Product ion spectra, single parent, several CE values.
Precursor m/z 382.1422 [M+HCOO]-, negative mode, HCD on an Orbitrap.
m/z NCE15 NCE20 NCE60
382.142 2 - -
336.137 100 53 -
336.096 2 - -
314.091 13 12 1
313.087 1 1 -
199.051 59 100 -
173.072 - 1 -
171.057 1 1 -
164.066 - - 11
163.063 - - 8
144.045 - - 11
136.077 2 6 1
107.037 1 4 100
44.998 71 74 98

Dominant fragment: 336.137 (C19H18N3O3-) at low energy, 107.037 (C6H5NO-) at high energy.
1. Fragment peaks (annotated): 336.137 C19H18N3O3-, 199.051 C11H7N2O2-, 144.045 C9H6NO-, 107.037 C6H5NO-
2. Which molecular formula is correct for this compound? C19H19N3O3
3. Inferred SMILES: CCOc1ccc(NC(=O)NCc2ccnc(-c3ccco3)c2)cc1
